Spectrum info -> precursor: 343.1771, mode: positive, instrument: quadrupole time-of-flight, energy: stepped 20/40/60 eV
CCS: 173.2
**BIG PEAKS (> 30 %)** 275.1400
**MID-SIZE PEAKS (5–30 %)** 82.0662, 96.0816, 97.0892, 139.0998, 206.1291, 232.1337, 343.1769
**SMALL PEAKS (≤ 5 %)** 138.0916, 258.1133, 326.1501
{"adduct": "[M+H]+", "neutral_mass": "342.1692", "precursor_ion": "C18H23N4O3+", "fragments": "326.1501 C18H20N3O3+, 275.1400 C15H19N2O3+, 232.1337 C14H18NO2+, 206.1291 C11H16N3O+, 97.0892 C6H11N+, 96.0816 C6H10N+, 82.0662 C5H8N+", "neutral_losses": "H3N (ammonia) to 326.1501", "formula": "C18H22N4O3", "rdbe": "10", "groups": "amide, benzene ring, piperidine, pyrazole", "name": "4-(2-oxo-2-{2-[(1H-pyrazol-1-yl)methyl]piperidin-1-yl}ethoxy)benzamide", "smiles": "NC(=O)c1ccc(OCC(=O)N2CCCCC2Cn2cccn2)cc1"}
